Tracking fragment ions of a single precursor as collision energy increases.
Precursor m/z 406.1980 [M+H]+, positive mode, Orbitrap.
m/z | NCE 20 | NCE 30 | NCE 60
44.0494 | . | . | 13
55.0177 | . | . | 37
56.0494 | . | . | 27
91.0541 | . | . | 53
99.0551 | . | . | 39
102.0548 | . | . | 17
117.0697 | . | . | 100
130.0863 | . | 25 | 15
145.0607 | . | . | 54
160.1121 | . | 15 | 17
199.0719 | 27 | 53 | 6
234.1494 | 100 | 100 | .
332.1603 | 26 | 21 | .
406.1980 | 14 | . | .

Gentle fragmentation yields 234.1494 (C14H20NO2+) as the main ion, while stronger fragmentation makes 117.0697 (C9H9+) the main ion.
1. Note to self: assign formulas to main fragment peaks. 332.1603 C17H22N3O4+, 234.1494 C14H20NO2+, 199.0719 C8H11N2O4+, 160.1121 C11H14N+, 145.0607 C5H9N2O3+, 130.0863 C6H12NO2+, 117.0697 C9H9+, 102.0548 C4H8NO2+
2. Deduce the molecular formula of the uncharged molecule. C20H27N3O6
3. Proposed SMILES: CCOC(=O)C(CCc1ccccc1)NC(C)C(=O)N1C(=O)N(C)CC1C(=O)O
4. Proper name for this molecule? imidapril
